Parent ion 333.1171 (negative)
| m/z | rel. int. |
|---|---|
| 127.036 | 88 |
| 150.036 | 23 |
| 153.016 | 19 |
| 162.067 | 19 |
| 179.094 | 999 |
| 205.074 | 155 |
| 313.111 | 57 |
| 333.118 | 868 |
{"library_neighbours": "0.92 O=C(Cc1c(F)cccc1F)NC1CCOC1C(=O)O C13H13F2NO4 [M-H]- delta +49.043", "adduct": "[M-H]-", "formula": "C16H16F2N4O2", "fragments": "313.111 C16H14FN4O2-; 205.074 C9H9N4O2-; 179.094 C8H11N4O-; 127.036 C7H5F2-", "neutral_losses": "FH (hydrogen fluoride) to 313.111", "groups": "amide; benzene ring; pyrrolidine; aryl fluoride", "smiles": "O=C(Cc1cccc(F)c1F)NC1CCN(c2ncc[nH]c2=O)C1", "instrument": "Bruker timsTOF Pro 2", "collision_energy": "20 eV", "ccs": "171.5"}
